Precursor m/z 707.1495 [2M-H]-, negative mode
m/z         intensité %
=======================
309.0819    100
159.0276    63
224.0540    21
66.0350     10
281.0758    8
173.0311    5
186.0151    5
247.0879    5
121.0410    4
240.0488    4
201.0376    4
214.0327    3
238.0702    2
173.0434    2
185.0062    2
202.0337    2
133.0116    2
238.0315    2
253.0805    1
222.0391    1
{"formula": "C17H14N4O3S", "smiles": "O=C(O)c1cn(C2CN(C(=O)c3sccc3-c3ccccc3)C2)nn1", "instrument": "Bruker timsTOF Pro 2", "collision_energy": "40 eV", "ccs": "253.5"}
